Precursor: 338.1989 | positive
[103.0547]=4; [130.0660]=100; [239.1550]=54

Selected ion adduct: [M+H]+. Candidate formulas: C19H23N5O (+4.0 ppm), C16H27N5OS (-6.0 ppm), C11H27N7O3S (+6.0 ppm), C16H33ClNO2P (-6.3 ppm), C18H27NO5 (+8.0 ppm); 21 CHNOPSFCl formulas within 10 ppm. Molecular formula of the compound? C19H23N5O. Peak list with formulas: 239.1550 C16H19N2+, 130.0660 C9H8N+, 103.0547 C8H7+. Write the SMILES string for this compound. Cc1cc(CN2CCC(C3CC3)C2c2n[nH]c(=O)n2C)ccc1C#N. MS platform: Bruker timsTOF Pro 2. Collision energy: 40 eV. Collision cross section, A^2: 183.9.
